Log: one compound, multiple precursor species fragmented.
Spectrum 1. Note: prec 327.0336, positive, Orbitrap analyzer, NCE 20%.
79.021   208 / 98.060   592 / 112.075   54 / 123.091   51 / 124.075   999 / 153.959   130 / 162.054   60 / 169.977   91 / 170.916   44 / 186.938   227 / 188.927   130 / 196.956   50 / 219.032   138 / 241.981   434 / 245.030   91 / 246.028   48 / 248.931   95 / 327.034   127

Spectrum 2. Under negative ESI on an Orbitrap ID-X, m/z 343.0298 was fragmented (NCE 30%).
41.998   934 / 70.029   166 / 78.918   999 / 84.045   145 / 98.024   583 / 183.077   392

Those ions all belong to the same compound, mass 344.0369 from 327.0336 as [M+H-H2O]+; 344.0371 from 343.0298 as [M-H]-.
{"formula": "C13H17BrN2O4", "fragments": "from the [M+H-H2O]+ precursor, 241.981 C9H9BrNO2+, 186.938 C6H4BrO2+, 162.054 C9H8NO2+, 124.075 C7H10NO+, 98.060 C5H8NO+", "smiles": "Cc1cc(C(=O)NCC(O)CN2CCCC2=O)oc1Br"}
